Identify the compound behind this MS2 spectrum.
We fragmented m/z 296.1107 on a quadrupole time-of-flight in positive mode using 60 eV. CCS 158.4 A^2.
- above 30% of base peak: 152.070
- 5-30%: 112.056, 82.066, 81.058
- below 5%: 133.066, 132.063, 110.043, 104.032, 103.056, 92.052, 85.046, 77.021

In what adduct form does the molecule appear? [M+H]+
Proposed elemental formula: C12H16F3NO4
Putative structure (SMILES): O=C(O)C1CC(C(F)(F)F)CCN1C(=O)OCC1CC1
